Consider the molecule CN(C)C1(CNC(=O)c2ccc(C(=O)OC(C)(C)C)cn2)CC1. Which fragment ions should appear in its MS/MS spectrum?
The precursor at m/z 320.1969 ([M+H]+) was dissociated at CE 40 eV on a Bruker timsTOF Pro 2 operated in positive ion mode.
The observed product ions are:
{m=70.0651;h=44, m=82.0652;h=4, m=83.0725;h=4, m=86.0963;h=74, m=98.0968;h=100, m=109.0761;h=5, m=111.0918;h=7, m=114.1153;h=14, m=122.0240;h=20, m=127.0867;h=4, m=136.0397;h=5, m=141.1027;h=9, m=149.0347;h=3, m=150.0189;h=11, m=191.0818;h=4, m=219.0767;h=11, m=231.0998;h=13, m=235.0958;h=4, m=246.1235;h=30, m=264.1346;h=23}
Collision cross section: 188.2
